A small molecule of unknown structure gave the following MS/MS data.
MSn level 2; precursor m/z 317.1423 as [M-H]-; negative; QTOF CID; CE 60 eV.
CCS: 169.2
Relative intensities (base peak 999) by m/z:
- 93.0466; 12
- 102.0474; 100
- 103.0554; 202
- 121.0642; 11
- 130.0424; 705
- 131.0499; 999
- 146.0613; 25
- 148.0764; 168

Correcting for [M-H]-, the parent compound comes out at 317.1423 + 1.0073 = 318.1496 Da.
formula_candidates=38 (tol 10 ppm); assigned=C16H19FN4O2; error=+1.2 ppm; rdbe=9
Annotated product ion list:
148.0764 C9H10NO-, loss of C7H8FN3O
131.0499 C9H7O-, loss of C7H11FN4O
103.0554 C8H7-, loss of C8H11FN4O2
Compound: O=C(NCc1cnn(CCF)c1)NC1CCc2c(O)cccc21; Formula: C16H19FN4O2
